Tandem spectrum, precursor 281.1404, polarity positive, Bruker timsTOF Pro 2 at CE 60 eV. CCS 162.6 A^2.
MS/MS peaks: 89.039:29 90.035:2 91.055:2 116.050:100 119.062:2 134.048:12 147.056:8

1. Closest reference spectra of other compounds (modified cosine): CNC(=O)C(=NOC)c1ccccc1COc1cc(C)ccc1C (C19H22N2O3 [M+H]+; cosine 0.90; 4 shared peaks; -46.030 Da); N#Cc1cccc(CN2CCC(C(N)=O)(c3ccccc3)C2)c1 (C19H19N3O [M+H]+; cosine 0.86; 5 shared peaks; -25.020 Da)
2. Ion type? [M+H]+
3. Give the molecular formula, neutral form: C16H16N4O
4. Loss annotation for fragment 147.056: C8H10N2
5. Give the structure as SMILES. N#Cc1ccccc1CN1CCCC1c1ccc(O)nn1
